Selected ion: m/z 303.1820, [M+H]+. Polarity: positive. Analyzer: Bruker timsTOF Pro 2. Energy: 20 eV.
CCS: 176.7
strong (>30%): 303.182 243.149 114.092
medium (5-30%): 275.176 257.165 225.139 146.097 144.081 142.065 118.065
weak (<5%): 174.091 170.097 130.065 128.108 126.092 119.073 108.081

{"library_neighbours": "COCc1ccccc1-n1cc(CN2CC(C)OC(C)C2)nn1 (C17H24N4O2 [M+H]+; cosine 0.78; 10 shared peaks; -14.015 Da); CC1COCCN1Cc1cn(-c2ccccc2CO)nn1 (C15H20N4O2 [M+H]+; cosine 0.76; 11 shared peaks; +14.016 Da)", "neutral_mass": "302.1743", "formula": "C16H22N4O2", "fragments": "114.092 C6H12NO+", "rdbe": "8", "smiles": "COCc1ccccc1-n1cc(CN2CCC(O)CC2)nn1", "name": "1-({1-[2-(methoxymethyl)phenyl]-1H-1,2,3-triazol-4-yl}methyl)piperidin-4-ol"}
